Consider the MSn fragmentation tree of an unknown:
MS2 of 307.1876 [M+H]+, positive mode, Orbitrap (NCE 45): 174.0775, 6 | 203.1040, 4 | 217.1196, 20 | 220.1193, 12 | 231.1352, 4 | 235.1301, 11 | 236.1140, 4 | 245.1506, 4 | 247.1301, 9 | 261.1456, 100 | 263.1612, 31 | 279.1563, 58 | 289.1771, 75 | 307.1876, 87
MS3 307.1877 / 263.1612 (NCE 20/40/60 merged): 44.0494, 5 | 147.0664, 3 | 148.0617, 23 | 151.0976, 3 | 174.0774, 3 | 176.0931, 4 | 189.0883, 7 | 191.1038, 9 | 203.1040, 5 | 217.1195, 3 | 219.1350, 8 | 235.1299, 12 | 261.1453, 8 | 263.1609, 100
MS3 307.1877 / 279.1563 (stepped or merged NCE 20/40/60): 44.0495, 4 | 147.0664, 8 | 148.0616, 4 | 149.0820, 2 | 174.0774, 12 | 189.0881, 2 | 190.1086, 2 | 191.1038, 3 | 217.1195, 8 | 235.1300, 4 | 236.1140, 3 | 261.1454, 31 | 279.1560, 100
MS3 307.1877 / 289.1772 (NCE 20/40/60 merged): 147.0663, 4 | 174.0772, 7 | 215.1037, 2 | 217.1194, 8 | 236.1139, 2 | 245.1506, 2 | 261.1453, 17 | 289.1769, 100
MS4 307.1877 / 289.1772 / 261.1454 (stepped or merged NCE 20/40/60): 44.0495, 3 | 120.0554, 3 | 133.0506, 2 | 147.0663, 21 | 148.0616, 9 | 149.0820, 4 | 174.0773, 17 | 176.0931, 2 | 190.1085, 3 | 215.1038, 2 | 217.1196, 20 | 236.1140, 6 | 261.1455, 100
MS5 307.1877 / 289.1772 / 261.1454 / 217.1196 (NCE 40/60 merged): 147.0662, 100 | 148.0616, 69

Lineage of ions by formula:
C14H23N6O2+, minus C2H4O gives C12H19N6O+
C14H23N6O2+, minus C2H4 gives C12H19N6O2+
C14H23N6O2+, minus H2O gives C14H21N6O+, minus C2H4 gives C12H17N6O+, minus C2H4O gives C10H13N6+
formula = C14H22N6O2
smiles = CCN(CCO)c1nc(N2CCOCC2)c2cnn(C)c2n1
